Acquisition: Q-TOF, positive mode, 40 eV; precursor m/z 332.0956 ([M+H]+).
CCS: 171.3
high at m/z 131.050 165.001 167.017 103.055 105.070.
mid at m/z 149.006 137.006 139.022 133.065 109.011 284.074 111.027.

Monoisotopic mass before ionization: 331.0878. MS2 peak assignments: 167.017 C8H7O2S+, 165.001 C8H5O2S+, 131.050 C9H7O+. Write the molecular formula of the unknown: C17H17NO4S. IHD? 10. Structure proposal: O=C(O)c1cccc(CCNC(=O)c2cc3c(s2)CCOC3)c1.
